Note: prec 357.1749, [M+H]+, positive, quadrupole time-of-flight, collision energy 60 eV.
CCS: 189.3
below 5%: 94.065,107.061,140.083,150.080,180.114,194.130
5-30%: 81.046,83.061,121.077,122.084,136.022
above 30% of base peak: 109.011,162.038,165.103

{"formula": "C19H24N4OS", "smiles": "c12ccccc1nc(C(C)N(C)C(=O)c1cc(C(C)(C)C)nn1C)s2"}
